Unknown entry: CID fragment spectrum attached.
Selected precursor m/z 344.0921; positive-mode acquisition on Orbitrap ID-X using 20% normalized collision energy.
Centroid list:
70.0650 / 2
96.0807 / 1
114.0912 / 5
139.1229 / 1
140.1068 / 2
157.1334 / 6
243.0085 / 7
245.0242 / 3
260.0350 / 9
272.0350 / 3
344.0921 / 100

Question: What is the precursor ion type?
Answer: [M+H]+
Question: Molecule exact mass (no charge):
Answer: 343.0854
Question: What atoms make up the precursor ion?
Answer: C15H20Cl2N3O2+
Question: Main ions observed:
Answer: 260.0350 C10H12Cl2N3O+; 243.0085 C10H9Cl2N2O+; 157.1334 C8H17N2O+
Question: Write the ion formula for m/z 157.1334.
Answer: C8H17N2O+
Question: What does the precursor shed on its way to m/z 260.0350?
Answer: C5H8O
Question: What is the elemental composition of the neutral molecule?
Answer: C15H19Cl2N3O2
Question: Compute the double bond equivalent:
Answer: 7
Question: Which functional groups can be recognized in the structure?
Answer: tertiary amine, urea, benzene ring, aryl chloride
Question: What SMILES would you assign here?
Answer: O=C(Nc1ccc(Cl)c(Cl)c1)NC1CN(C2CCOCC2)C1
